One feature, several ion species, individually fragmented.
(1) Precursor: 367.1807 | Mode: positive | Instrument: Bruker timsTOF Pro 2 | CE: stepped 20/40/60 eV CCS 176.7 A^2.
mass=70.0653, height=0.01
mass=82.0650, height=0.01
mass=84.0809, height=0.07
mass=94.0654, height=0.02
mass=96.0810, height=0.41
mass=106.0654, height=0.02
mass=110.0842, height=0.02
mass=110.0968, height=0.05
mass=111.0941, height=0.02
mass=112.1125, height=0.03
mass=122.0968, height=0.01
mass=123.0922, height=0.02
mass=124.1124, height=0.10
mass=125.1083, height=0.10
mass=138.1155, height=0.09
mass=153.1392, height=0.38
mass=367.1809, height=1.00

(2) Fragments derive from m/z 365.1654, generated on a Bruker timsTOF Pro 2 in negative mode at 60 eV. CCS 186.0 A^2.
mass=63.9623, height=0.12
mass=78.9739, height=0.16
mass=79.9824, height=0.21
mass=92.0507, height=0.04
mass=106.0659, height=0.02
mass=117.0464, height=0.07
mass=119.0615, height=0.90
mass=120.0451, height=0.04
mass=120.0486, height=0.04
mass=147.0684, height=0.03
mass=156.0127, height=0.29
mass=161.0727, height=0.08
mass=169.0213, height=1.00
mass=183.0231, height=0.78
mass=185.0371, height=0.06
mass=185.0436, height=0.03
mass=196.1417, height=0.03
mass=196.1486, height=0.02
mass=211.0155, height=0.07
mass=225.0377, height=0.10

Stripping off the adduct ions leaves 366.1734 from 367.1807 as [M+H]+; 366.1727 from 365.1654 as [M-H]-.
formula: C17H26N4O3S
fragments: from the [M-H]- precursor, 183.0231 C7H7N2O2S-, 156.0127 C6H6NO2S-, 119.0615 C7H7N2-, 79.9824 H2NO2S-, 78.9739 HNO2S-
smiles: CC1CN2CCCC2CN1CC(=O)NCc1ccc(S(N)(=O)=O)cc1
